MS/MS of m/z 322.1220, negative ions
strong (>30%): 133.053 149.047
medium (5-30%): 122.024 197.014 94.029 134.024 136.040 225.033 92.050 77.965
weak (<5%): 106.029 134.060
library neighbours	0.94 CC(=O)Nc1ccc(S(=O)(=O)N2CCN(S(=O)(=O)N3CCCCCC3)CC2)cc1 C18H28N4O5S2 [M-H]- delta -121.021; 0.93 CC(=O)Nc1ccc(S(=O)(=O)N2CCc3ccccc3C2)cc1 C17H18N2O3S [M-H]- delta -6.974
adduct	[M-H]-
candidate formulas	C15H21N3O3S (-3.4 ppm), C13H20F3N3OS (+4.2 ppm), C11H17N9OS (+4.9 ppm); 22 CHNOPSFCl formulas within 5 ppm
formula	C15H21N3O3S
groups	amide, tertiary amine, sulfonamide, benzene ring, pyrrolidine
smiles	CC(=O)Nc1ccc(S(=O)(=O)N2CC(N3CCCC3)C2)cc1
instrument	Orbitrap ID-X
collision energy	NCE 60
